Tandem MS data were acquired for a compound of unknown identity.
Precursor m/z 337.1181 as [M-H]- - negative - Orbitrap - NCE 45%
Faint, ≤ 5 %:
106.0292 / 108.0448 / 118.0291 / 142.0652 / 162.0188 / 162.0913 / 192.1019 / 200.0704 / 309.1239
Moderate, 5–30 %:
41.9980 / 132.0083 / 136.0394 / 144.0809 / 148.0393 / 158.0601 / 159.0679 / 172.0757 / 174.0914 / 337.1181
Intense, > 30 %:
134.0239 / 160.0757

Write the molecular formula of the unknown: C19H18N2O4. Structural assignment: O1COc2cc(NC(=O)CN3C(=O)C(C)(C)c4ccccc43)ccc21. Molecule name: N-(2H-1,3-BENZODIOXOL-5-YL)-2-(3,3-DIMETHYL-2-OXO-2,3-DIHYDRO-1H-INDOL-1-YL)ACETAMIDE.
